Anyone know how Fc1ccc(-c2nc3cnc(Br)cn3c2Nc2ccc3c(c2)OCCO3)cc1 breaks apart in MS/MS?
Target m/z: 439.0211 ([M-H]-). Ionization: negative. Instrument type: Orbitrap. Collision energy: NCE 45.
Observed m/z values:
strong (>30%): 78.9182 303.0675 410.9888
medium (5-30%): 331.0625 382.9940 275.0726 409.0095
weak (<5%): 329.0832 304.0515
